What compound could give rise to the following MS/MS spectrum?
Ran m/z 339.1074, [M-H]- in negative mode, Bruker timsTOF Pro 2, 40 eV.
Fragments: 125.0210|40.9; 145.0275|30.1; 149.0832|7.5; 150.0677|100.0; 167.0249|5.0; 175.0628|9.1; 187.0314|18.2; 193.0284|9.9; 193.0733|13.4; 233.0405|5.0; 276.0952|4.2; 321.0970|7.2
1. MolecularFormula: C15H15F3N4O2
2. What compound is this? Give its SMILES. CC(C)c1n[nH]c(C(N)=O)c1NC(=O)c1cccc(C(F)F)c1F
